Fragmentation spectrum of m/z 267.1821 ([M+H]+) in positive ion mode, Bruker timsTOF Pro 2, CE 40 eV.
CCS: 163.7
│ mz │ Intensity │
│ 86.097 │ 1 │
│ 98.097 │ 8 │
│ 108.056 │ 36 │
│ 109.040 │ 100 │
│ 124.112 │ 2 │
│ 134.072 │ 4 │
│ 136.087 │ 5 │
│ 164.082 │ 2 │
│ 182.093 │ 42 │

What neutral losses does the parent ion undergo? C5H11N (piperidine) to 182.093. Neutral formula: C13H22N4O2. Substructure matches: amide; alcohol; tertiary amine; piperidine; pyrazole. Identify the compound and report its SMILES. C1CCCCN1CC(CO)NC(=O)c1cnn(C)c1.
